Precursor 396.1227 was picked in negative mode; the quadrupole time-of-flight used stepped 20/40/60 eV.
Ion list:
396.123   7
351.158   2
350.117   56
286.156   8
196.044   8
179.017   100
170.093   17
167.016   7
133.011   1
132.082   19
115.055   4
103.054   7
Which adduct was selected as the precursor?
[M+HCOO]-
Provide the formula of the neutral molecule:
C16H21N3O4S
Please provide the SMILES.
CN1CCCC(NC(=O)NCC2CS(=O)(=O)c3ccccc32)C1=O
